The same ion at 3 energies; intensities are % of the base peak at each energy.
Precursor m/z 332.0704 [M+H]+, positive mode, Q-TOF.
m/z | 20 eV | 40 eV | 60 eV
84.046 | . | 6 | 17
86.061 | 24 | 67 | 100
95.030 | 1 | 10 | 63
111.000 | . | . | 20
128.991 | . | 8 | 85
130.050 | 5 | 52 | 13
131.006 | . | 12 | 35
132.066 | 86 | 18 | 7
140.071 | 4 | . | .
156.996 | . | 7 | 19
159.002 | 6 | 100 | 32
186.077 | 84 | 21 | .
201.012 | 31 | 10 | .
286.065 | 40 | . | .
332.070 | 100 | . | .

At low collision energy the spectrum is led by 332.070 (C14H16ClFNO5+); at high energy, 86.061 (C4H8NO+) takes over.
Q: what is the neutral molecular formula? C14H15ClFNO5
Putative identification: 4-[3-(2-chloro-4-fluorophenoxy)propanoyl]morpholine-2-carboxylic acid
Predicted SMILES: O=C(O)C1CN(C(=O)CCOc2ccc(F)cc2Cl)CCO1
